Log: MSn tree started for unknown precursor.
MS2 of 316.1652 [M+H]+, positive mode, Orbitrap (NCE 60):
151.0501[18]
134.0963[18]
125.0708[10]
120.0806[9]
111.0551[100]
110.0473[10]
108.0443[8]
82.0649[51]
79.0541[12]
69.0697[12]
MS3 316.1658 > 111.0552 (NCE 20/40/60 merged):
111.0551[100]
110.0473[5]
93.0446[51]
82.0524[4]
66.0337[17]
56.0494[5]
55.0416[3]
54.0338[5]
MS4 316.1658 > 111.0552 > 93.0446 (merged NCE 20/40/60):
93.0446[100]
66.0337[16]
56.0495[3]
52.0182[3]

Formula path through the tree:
C17H22N3O3+ -(C12H15NO2)-> C5H7N2O+ -(H2O)-> C5H5N2+
Anyone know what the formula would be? C17H21N3O3. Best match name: EiM08-38832. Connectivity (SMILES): COc1ncccc1NC(=O)CC1(n2cccc2)CCOCC1.
